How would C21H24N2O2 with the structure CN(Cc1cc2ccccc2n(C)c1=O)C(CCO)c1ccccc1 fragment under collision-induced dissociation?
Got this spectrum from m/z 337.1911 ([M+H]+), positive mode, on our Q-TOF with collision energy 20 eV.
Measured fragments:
above 30% of base peak at m/z 172.0763 [C11H10NO+], 203.1186 [C12H15N2O+], 337.1919 [C21H25N2O2+].
5-30% at m/z 91.0549 [C7H7+], 105.0703 [C8H9+], 117.0705 [C9H9+].
below 5% at m/z 135.0808 [C9H11O+], 201.1030 [C12H13N2O+].
